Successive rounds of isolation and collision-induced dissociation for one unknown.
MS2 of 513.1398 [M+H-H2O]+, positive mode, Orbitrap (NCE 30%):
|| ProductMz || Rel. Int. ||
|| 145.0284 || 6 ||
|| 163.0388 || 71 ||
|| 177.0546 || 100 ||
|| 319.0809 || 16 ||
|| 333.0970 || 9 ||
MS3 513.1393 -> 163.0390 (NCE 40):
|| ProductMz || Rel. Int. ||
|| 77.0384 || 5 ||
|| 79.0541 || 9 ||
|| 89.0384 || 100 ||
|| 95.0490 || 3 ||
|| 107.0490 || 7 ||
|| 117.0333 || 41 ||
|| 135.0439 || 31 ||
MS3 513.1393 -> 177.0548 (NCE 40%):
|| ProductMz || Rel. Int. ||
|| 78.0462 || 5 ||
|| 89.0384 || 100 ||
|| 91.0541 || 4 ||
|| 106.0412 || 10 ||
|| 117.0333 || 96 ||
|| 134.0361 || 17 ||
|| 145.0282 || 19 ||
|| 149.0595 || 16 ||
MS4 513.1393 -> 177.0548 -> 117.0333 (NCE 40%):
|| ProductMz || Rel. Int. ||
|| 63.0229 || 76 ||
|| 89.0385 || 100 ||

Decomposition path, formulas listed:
C26H25O11+ -(C17H18O8)-> C9H7O3+
C26H25O11+ -(C16H16O8)-> C10H9O3+ -(C2H4O2)-> C8H5O+
Proposed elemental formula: C26H26O12. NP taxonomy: Shikimates and Phenylpropanoids > Phenylpropanoids (C6-C3) > Cinnamic acids and derivatives. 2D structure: COc1cc(C=CC(=O)OC2CC(O)(C(=O)O)CC(O)C2OC(=O)C=Cc2ccc(O)c(O)c2)ccc1O. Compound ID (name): 4-Caffeoyl-5-feruloylquinic acid.
